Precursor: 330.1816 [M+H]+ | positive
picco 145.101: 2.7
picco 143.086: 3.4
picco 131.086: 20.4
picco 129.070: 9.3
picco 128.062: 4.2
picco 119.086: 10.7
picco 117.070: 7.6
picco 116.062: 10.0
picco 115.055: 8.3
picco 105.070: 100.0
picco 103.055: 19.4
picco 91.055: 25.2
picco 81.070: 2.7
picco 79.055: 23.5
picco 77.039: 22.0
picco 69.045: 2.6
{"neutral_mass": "329.1739", "formula": "C18H23N3O3", "name": "5-methyl-3-{2-[3-methyl-2-(4-methylphenyl)piperidin-1-yl]-2-oxoethyl}-2,3-dihydro-1,3,4-oxadiazol-2-one", "smiles": "c1(=O)oc(C)nn1CC(=O)N1CCCC(C)C1c1ccc(C)cc1", "instrument": "Bruker timsTOF Pro 2", "collision_energy": "60 eV", "ccs": "179.1"}
